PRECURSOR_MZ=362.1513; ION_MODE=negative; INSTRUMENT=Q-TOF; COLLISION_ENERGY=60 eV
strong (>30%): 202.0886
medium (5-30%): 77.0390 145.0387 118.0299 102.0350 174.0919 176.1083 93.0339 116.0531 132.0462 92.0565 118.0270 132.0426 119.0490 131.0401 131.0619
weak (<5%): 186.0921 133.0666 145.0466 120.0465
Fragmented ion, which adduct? [M-H]-. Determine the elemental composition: C21H21N3O3. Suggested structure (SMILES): c1(=O)c(C(=O)N2CCCCC2c2cccc(O)c2)nn(C)c2ccccc12.
